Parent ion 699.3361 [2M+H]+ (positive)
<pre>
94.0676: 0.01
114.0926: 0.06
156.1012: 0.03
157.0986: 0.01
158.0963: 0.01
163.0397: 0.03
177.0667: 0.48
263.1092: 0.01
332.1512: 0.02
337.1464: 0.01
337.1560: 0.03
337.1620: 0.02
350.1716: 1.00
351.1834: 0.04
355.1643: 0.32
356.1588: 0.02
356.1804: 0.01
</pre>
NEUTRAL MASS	349.1638
FORMULA	C17H23N3O5
GROUPS	carboxylic acid; amide; urea; benzene ring
SMILES	C1CCC(CN(CCC(=O)O)C(=O)c2ccc(CNC(N)=O)cc2)O1
INSTRUMENT	Bruker timsTOF Pro 2
COLLISION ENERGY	stepped 20/40/60 eV
CCS	257.6
